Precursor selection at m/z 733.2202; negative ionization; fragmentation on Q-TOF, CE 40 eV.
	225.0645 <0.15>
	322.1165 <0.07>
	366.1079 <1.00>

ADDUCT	[2M-H]-
FORMULA	C17H16F3N3O3
SMILES	C(F)(F)(F)c1c(C(=O)N2CCC(C(=O)O)C2)cnn1-c1ccccc1C
